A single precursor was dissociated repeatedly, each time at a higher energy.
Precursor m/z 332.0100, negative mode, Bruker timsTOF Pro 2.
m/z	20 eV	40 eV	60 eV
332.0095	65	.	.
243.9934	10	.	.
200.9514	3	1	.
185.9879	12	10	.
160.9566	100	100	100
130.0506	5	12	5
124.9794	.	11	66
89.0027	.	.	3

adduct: [M-H]-
formula: C13H13Cl2NO5
smiles: O=C(O)C1CN(C(=O)COc2ccc(Cl)c(Cl)c2)CCO1
